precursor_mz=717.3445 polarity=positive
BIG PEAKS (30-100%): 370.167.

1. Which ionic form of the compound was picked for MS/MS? [2M+Na]+
2. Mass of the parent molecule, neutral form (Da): 347.1780
3. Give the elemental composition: C17H25N5OS
4. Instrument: Bruker timsTOF Pro 2
5. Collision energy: 20 eV
6. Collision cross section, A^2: 269.1
